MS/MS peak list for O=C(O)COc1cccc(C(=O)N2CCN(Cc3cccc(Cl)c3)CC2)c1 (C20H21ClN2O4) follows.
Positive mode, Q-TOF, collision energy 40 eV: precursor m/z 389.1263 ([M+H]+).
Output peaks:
93.034:4
109.029:5
123.045:2
125.016:12
151.039:16
179.035:100
Collision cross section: 195.7
